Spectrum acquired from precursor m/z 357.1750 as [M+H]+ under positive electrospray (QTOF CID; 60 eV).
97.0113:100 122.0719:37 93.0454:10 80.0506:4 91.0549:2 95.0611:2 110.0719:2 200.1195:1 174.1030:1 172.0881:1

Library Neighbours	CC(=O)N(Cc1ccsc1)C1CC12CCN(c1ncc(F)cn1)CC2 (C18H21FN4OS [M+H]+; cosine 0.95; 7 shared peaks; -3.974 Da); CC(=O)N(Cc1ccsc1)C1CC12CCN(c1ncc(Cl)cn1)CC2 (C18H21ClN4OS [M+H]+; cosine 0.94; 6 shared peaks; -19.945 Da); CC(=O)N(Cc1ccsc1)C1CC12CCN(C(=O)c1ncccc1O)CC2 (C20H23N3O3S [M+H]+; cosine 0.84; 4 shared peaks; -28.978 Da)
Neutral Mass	356.1671
Candidate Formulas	C16H25FN4O2S (-1.4 ppm), C19H24N4OS (+1.8 ppm), C17H29N2O2PS (-2.8 ppm), C11H22F6N4O2 (+8.5 ppm); 61 CHNOPSFCl formulas within 10 ppm
Formula	C19H24N4OS
Precursor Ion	C19H25N4OS+
Fragments	122.0719 C6H8N3+; 97.0113 C5H5S+; 93.0454 C5H5N2+; 80.0506 C5H6N+
Smiles	CC(=O)N(Cc1ccsc1)C1CC12CCN(c1nccc(C)n1)CC2
